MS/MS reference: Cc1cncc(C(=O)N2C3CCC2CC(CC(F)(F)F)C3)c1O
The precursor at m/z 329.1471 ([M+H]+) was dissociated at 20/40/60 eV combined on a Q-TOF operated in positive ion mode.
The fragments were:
- MAJOR (above 30% of base peak): 329.148 [C16H20F3N2O2+],194.116 [C9H15F3N+],136.040 [C7H6NO2+]
- MODERATE (5-30%): 177.090 [C9H12F3+],92.050,108.045
- MINOR (below 5%): 80.050,93.071
